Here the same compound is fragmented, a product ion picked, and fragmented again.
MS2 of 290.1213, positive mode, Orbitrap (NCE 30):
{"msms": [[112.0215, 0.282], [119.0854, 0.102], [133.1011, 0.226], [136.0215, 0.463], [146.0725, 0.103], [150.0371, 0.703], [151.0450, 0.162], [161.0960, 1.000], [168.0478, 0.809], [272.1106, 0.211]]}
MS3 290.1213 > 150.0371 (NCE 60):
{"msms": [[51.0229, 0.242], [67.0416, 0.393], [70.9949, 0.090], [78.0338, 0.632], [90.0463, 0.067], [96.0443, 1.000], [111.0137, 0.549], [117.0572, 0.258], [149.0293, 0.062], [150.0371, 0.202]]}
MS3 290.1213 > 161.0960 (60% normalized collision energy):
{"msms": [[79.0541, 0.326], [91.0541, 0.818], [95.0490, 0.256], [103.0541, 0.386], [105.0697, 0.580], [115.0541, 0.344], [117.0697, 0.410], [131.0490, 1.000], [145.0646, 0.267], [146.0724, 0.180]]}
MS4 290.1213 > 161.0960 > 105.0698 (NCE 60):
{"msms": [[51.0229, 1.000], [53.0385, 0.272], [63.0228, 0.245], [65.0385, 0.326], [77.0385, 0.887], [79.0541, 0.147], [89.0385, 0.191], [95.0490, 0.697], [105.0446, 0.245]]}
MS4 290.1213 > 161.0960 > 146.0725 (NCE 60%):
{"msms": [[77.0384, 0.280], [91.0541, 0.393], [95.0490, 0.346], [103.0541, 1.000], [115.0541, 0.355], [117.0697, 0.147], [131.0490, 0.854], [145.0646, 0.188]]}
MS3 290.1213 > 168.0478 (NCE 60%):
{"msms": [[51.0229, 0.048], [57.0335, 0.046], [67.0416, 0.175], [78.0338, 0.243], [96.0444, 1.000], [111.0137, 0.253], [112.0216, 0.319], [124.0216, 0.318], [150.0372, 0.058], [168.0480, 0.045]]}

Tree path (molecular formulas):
C16H20NO2S+ -(C8H12O2)-> C8H8NS+
C16H20NO2S+ -(C5H7NOS)-> C11H13O+ -(C3H4O)-> C8H9+
C16H20NO2S+ -(C5H7NOS)-> C11H13O+ -(CH3)-> C10H10O+
C16H20NO2S+ -(C8H10O)-> C8H10NOS+
{"adduct": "[M+H]+", "formula": "C16H19NO2S", "smiles": "Cc1cccc(C)c1OCC(O)CSc1ccccn1"}
